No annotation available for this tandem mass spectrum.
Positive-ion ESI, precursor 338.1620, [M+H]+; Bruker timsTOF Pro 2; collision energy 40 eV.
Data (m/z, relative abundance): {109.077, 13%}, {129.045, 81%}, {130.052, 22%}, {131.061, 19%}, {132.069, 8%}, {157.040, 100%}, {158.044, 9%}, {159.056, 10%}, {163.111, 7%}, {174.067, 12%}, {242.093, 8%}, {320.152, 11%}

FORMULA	C18H19N5O2
SMILES	Cc1nn(C)cc1C1OCCC1NC(=O)c1ccnc2ccncc12
